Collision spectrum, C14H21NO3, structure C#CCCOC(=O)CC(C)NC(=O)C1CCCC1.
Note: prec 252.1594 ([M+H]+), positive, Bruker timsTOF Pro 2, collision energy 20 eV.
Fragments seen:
m/z (Th)	int	ion
69.070	45	C5H9+
86.060	24	C4H8NO+
97.065	39	C6H9O+
113.059	3	C6H9O2+
114.092	7	C6H12NO+
139.076	6	C8H11O2+
140.108	51	C8H14NO+
156.103	100	C8H14NO2+
182.119	95	C10H16NO2+
252.161	7	C14H22NO3+
CCS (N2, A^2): 160.8
